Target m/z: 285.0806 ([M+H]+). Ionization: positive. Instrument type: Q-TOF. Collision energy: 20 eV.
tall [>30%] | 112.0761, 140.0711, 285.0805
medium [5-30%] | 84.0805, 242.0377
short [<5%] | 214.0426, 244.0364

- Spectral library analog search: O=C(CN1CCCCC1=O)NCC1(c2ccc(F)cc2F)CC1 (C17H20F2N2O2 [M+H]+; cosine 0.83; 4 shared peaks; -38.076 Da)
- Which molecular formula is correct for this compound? C13H14ClFN2O2
- Formula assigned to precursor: C13H15ClFN2O2+
- Annotate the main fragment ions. 242.0377 C11H10ClFNO2+, 140.0711 C7H10NO2+, 112.0761 C6H10NO+, 84.0805 C5H10N+
- SMILES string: CN1CC(C(=O)Nc2ccc(F)c(Cl)c2)CCC1=O
